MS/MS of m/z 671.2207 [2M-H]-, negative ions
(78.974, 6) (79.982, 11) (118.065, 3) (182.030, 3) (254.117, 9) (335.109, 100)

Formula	C16H20N2O4S
Fragments	118.065 C8H8N-, 79.982 H2NO2S-, 78.974 HNO2S-
Smiles	Cc1oc(C)c(C(=O)NCc2ccc(CS(N)(=O)=O)cc2)c1C
Instrument	Bruker timsTOF Pro 2
Collision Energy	stepped 20/40/60 eV
Ccs	247.9
